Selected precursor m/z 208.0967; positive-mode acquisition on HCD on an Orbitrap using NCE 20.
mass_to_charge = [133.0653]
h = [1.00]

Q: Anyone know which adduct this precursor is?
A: [M+H]+
Q: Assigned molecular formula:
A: C11H13NO3
Q: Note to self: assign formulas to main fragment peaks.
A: 133.0653 C9H9O+
Q: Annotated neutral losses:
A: C2H5NO2 (glycine) to 133.0653
Q: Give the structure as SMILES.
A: Cc1ccc(C(=O)NCC(=O)O)cc1C
Q: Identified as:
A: 3,4-Dimethylhippuric acid
